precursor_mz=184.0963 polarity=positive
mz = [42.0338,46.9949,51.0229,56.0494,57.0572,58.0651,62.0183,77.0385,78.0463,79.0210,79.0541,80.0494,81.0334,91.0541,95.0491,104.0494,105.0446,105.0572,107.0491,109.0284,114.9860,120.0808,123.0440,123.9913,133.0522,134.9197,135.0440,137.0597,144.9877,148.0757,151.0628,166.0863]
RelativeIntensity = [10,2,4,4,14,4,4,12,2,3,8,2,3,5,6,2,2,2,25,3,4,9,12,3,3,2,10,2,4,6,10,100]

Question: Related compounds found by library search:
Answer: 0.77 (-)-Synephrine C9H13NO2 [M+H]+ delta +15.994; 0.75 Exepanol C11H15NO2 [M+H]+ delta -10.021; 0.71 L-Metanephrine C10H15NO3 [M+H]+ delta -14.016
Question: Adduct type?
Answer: [M+H]+
Question: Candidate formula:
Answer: C9H13NO3
Question: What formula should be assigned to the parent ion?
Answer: C9H14NO3+
Question: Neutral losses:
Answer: H2O (water) to 166.0863
Question: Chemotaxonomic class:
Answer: Benzenoids / Phenols
Question: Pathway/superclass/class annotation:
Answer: Alkaloids > Tyrosine alkaloids > Phenylethylamines
Question: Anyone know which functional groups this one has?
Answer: phenol, alcohol, secondary amine, benzene ring
Question: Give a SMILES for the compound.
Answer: Oc1cc(C(O)CNC)ccc1O
Question: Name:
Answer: DL-Adrenaline
Question: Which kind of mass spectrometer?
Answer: Orbitrap ID-X, MSn scans merged into one pseudo-MS2
Question: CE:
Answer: merged NCE 15/20/40/60
